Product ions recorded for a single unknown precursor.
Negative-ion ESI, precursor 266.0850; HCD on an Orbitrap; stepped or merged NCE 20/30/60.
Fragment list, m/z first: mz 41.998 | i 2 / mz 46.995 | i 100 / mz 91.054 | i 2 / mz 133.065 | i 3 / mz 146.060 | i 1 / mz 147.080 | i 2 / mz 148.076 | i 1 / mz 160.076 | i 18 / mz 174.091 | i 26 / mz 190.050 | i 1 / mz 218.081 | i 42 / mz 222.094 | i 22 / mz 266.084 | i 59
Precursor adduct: [M-H]-. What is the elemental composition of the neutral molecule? C13H17NO3S. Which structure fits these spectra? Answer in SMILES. CSCCC(NC(=O)c1ccc(C)cc1)C(=O)O.
